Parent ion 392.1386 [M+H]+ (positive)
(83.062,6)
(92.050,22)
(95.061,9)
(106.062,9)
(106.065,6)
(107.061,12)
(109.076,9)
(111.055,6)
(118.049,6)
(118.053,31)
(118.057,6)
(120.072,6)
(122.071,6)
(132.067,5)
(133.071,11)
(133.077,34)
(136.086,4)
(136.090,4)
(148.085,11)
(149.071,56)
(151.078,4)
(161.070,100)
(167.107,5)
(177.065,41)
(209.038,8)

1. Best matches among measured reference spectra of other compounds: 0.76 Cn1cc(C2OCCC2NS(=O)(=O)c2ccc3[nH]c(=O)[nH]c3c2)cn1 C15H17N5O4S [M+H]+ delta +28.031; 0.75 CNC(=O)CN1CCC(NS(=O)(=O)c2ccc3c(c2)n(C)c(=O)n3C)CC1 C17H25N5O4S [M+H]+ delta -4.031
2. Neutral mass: 391.1314
3. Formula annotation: C17H21N5O4S
4. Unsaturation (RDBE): 10
5. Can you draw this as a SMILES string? Cn1cc(C2OCCC2NS(=O)(=O)c2ccc3c(c2)n(C)c(=O)n3C)cn1
6. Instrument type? Bruker timsTOF Pro 2
7. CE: 60 eV
8. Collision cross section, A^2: 199.0
